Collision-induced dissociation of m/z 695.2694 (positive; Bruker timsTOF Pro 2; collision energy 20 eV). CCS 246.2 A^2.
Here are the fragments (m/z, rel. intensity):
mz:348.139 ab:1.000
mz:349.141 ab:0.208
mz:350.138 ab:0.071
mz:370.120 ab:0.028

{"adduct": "[2M+H]+", "formula": "C17H21N3O3S"}
